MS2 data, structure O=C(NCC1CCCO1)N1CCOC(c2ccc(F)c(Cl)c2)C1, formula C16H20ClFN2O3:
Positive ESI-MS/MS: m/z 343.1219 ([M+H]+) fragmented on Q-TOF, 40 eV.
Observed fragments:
strong (>30%): 198.049 216.059
medium (5-30%): 137.064 143.007 148.056 157.023 163.080 171.025 172.034 196.033 214.045 242.039
CCS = 181.6
